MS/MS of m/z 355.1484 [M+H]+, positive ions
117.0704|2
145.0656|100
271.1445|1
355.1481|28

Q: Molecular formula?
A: C20H22N2O2S
Q: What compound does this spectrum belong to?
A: 1-(2,3-dihydro-1H-indene-4-carbonyl)-4-(thiophene-2-carbonyl)-1,4-diazepane
Q: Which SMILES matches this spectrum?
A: O=C(c1cccs1)N1CCCN(C(=O)c2cccc3c2CCC3)CC1
Q: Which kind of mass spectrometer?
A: Bruker timsTOF Pro 2
Q: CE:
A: 20 eV
Q: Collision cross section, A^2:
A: 178.3
